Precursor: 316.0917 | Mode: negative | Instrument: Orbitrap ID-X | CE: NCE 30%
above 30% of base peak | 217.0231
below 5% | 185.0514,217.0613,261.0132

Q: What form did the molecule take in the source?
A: [M-H]-
Q: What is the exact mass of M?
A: 317.0998
Q: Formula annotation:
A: C16H16FN3OS
Q: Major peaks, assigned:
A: 217.0231 C11H6FN2S-
Q: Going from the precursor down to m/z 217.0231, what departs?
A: C5H9NO
Q: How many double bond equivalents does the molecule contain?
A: 10
Q: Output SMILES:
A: CC(C)(C)NC(=O)c1csc2nc(-c3ccc(F)cc3)cn12
